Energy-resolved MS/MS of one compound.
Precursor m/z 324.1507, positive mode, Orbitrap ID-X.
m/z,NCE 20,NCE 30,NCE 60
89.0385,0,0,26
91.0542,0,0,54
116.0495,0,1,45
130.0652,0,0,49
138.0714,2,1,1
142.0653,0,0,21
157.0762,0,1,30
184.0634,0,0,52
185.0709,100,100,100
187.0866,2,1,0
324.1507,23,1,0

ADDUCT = [M+H]+
FORMULA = C19H18FN3O
SMILES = Fc1ccccc1CCNCc1cccc(Oc2ncccn2)c1
NAME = 2-(2-fluorophenyl)-N-[3-(pyrimidin-2-yloxy)benzyl]ethanamine
